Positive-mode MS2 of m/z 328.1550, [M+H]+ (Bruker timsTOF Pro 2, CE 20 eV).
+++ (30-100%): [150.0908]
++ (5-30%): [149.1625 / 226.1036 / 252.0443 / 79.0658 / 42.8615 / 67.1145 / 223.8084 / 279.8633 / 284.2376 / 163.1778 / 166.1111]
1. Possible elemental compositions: C12H27ClN3O3P (-0.4 ppm), C19H21NO4 (+2.0 ppm), C9H20ClF2N9 (-6.4 ppm); 38 CHNOPSFCl formulas within 10 ppm
2. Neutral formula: C19H21NO4
3. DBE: 10
4. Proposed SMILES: COc1ccc(CC(=O)NC2COc3ccccc3C2)cc1OC
